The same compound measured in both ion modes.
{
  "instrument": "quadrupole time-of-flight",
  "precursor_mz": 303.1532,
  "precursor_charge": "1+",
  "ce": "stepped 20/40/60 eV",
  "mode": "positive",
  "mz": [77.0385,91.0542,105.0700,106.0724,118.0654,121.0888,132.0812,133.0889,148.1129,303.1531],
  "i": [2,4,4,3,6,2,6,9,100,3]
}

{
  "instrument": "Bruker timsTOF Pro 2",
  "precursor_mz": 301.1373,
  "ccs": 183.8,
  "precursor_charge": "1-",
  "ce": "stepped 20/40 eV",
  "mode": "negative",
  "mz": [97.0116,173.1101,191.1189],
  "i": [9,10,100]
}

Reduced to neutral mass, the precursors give 302.1459 from 303.1532 as [M+H]+, 302.1446 from 301.1373 as [M-H]-.
What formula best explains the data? C17H22N2OS
Can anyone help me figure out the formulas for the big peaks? from the [M+H]+ precursor, 148.1129 C10H14N+; 133.0889 C9H11N+; 132.0812 C9H10N+; 118.0654 C8H8N+; 105.0700 C8H9+
Which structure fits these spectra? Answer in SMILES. Cc1cc(C)cc(NC(C)C(=O)NCCc2cccs2)c1
